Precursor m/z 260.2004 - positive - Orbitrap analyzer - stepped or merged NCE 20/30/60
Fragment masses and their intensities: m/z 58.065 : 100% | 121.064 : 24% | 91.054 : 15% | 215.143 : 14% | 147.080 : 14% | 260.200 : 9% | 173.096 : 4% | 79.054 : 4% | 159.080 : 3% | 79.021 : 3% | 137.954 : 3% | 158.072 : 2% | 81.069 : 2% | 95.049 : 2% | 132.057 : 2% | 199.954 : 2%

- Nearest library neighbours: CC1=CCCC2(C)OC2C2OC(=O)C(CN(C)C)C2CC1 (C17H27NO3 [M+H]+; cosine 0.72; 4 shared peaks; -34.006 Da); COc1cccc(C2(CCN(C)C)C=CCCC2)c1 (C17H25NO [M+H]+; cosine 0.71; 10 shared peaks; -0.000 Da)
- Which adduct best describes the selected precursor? [M+H-H2O]+
- Candidate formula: C17H27NO2
- Assign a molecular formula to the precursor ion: C17H26NO+
- Annotate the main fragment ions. 121.064 C8H9O+, 91.054 C7H7+, 58.065 C3H8N+
- Anyone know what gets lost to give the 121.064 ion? C9H17N
- Compound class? Phenol ethers / Anisoles
- Notes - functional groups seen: alcohol, methoxy, tertiary amine, benzene ring
- Resolved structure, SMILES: COc1ccc(C(CN(C)C)C2(O)CCCCC2)cc1
- What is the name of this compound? venlafaxine
